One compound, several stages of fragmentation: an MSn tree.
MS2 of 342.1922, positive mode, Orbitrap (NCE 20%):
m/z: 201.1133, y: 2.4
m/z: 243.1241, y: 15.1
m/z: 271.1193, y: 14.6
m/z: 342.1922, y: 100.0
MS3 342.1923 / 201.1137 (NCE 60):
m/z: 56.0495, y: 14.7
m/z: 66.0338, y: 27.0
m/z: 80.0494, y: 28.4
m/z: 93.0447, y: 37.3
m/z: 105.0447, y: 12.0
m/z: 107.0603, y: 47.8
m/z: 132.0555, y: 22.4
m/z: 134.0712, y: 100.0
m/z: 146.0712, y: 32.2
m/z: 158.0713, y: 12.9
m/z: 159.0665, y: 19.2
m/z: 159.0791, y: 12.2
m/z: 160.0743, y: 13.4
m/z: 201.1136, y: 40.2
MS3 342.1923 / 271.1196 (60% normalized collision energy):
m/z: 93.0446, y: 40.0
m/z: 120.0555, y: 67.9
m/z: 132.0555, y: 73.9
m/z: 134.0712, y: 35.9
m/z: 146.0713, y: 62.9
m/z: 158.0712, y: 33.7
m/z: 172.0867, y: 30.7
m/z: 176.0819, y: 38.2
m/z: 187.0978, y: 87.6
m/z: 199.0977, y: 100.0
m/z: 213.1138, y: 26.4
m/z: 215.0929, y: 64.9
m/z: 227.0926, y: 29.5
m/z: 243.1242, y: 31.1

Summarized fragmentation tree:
C18H24N5O2+, minus C7H11NO2 gives C11H13N4+
C18H24N5O2+, minus C4H9N gives C14H15N4O2+
Adduct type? [M+H]+
Composition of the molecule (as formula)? C18H23N5O2
Suggested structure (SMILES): C1CC1c1cc2c(N3CCOC(C(=O)N4CCCC4)C3)nccn2n1
